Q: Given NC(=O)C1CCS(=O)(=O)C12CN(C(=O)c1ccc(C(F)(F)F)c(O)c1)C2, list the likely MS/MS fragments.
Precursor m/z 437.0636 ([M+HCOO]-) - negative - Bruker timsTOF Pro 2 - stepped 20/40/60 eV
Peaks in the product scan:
# Peak m/z | Intensity | Annotation
122.061 | 4 | C7H8NO-
141.016 | 2 | C7H3F2O-
160.014 | 3 | C7H3F3O-
161.022 | 8 | C7H4F3O-
184.022 | 3 | C8H4F2NO2-
204.028 | 42 | C8H5F3NO2-
284.091 | 3 | C14H13F3NO2-
307.089 | 2 | C15H13F2N2O3-
325.081 | 15 | C15H12F3N2O3-
327.097 | 8 | C15H14F3N2O3-
391.059 | 100 | C15H14F3N2O5S-
